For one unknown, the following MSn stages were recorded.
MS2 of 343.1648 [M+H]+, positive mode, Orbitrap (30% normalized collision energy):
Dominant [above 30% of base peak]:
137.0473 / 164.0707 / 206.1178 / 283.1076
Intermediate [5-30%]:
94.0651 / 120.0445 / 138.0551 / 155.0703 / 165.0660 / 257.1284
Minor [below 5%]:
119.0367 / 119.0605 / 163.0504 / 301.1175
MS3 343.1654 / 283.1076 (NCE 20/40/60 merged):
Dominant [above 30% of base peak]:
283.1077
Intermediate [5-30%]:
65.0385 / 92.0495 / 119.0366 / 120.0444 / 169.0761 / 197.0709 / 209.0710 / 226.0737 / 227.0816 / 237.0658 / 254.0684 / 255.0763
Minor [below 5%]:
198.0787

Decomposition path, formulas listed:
C19H23N2O4+, minus C3H8O gives C16H15N2O3+
Formula: C19H22N2O4
Smiles: CCOc1cc(C=NNc2ccccc2C(=O)O)ccc1OC(C)C
